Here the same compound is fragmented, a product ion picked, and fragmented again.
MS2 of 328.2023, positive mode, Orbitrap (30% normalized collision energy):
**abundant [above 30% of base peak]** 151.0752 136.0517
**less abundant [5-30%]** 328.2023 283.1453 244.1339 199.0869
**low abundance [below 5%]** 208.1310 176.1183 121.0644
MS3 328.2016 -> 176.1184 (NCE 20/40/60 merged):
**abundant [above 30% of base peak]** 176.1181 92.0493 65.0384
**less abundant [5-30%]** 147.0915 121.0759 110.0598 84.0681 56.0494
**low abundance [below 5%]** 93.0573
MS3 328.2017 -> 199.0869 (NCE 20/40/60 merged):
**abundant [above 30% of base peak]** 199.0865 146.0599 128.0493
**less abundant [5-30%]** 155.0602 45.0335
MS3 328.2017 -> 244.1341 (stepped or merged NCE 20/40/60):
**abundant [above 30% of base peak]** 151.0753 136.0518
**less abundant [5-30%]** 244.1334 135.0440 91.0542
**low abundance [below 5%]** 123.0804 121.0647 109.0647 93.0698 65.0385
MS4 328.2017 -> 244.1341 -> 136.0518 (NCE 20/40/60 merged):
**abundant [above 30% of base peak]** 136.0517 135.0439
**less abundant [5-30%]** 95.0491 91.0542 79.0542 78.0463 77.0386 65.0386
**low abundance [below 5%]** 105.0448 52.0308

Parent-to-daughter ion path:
C19H26N3O2+ -(C9H12O2)-> C10H14N3+
C19H26N3O2+ -(C7H15NO)-> C12H11N2O+
Adduct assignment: [M+H]+
What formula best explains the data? C19H25N3O2
Known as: 1-(2,3-dimethoxybenzyl)-4-(pyridin-3-ylmethyl)piperazine
Structure, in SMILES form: COc1cccc(CN2CCN(Cc3cccnc3)CC2)c1OC
